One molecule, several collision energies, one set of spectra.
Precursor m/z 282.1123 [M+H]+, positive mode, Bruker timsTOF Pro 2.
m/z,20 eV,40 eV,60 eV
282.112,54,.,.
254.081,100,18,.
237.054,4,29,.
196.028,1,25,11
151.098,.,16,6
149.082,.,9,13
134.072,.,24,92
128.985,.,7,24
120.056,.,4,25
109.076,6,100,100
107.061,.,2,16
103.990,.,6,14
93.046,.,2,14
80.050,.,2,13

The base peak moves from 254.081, C10H13ClN5O+, at the lowest energy to 109.076, C6H9N2+, at the highest.
- Formula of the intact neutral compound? C12H16ClN5O
- Deduced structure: CCOc1nc(Nc2c(C)nn(C)c2C)ncc1Cl
